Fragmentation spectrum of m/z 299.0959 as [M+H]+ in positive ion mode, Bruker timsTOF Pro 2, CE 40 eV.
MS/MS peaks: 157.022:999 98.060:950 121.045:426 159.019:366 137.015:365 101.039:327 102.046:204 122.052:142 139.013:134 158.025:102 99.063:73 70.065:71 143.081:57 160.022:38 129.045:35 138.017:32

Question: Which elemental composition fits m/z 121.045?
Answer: C8H6F+
Question: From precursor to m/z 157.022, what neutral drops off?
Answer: C6H10N2O2
Question: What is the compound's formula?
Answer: C14H16ClFN2O2
Question: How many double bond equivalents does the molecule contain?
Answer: 7
Question: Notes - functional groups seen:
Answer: amide; lactam; benzene ring; aryl fluoride; aryl chloride
Question: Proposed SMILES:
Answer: CC(NC(=O)C1CCCC(=O)N1)c1cccc(Cl)c1F
